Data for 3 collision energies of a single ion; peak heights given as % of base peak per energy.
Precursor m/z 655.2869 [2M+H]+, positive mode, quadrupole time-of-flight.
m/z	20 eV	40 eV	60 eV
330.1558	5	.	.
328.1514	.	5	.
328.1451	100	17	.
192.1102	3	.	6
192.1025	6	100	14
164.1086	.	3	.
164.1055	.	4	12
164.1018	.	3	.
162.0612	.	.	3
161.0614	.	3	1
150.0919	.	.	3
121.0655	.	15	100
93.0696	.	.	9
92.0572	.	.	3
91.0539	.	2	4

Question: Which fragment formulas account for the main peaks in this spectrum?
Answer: 328.1451 C18H19FN3O2+, 164.1055 C10H14NO+
Question: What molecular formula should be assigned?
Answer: C18H18FN3O2
Question: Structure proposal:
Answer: CN(C)C(=O)COc1cccc(CNc2cccc(F)c2C#N)c1
